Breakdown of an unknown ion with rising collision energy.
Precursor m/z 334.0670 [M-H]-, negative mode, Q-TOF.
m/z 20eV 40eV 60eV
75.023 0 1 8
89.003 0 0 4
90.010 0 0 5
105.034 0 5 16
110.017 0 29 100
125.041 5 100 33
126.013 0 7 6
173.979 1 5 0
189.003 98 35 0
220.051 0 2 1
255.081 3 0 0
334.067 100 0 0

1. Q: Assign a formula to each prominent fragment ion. 189.003 C7H6FO3S-, 125.041 C7H6FO-, 105.034 C7H5O-
2. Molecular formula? C15H14FN3O3S
3. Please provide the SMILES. CNc1ccc(C#N)cc1NS(=O)(=O)c1ccc(OC)c(F)c1
